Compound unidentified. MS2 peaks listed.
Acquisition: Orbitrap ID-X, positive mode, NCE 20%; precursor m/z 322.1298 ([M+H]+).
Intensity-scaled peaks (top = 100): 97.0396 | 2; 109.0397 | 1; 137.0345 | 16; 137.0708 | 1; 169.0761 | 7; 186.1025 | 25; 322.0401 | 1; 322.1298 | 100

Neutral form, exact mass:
321.1226
Report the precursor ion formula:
C17H16N5O2+
m/z 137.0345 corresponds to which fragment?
C6H5N2O2+
Give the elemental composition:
C17H15N5O2
Enter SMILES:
O=C(Cn1ncccc1=O)NCc1cccnc1-c1cccnc1
